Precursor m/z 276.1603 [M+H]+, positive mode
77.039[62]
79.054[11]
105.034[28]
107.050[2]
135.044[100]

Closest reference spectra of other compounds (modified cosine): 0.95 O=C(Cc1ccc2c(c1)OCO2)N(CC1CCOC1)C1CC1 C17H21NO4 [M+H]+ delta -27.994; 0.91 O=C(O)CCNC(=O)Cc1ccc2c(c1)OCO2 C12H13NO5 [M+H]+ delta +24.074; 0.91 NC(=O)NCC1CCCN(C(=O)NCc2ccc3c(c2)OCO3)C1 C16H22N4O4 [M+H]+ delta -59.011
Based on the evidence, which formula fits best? C16H21NO3
Assign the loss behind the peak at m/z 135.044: C8H15NO
Ring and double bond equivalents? 7
Propose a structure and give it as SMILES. CC1(C)C(NCc2ccc3c(c2)OCO3)C2CCOC21
MS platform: Bruker timsTOF Pro 2
Collision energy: 60 eV
CCS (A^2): 166.1
